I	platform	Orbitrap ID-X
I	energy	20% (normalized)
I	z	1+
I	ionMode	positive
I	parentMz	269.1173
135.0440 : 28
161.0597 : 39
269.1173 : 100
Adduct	[M+H]+
Neutral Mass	268.1099
Candidate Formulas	C17H16O3 (+0.3 ppm), C12H17ClN4O (+3.5 ppm), C14H17FO4 (-4.0 ppm); 13 CHNOPSFCl formulas within 5 ppm
Formula	C17H16O3
Fragments	161.0597 C10H9O2+; 135.0440 C8H7O2+
Diagnostic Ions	135.0440 = methylenedioxybenzyl or methoxybenzoyl
Class	Phenylpropanoids and polyketides > Linear 1,3-diarylpropanoids > Chalcones and dihydrochalcones
Smiles	COc1ccc(C=CC(=O)c2ccc(OC)cc2)cc1
Name	4,4'-Dimethoxychalcone
